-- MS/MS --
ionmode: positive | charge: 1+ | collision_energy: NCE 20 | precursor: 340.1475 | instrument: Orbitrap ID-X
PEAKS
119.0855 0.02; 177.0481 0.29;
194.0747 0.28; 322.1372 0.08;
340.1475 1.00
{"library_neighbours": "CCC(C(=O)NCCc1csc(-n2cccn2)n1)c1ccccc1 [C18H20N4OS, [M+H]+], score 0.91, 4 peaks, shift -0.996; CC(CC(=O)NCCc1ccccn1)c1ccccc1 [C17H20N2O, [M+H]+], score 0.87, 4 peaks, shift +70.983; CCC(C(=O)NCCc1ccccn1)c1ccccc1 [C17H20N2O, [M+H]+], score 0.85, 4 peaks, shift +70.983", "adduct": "[M+H]+", "neutral_mass": "339.1405", "formula": "C19H21N3OS", "neutral_losses": "H2O (water) to 322.1372", "smiles": "C(C)C(C(=O)NCCc1ncc(-c2cccs2)[nH]1)c1ccccc1"}
